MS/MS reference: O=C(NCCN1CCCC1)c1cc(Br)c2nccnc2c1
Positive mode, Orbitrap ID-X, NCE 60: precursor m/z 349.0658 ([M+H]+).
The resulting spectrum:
```text
72.0805 , 10 "C4H10N+"
98.0961 , 5 "C6H12N+"
128.0367 , 2 "C8H4N2+"
206.9549 , 10 "C8H4BrN2+"
224.9654 , 23
234.9509 , 100 "C9H4BrN2O+"
277.9919 , 14 "C11H9BrN3O+"
```
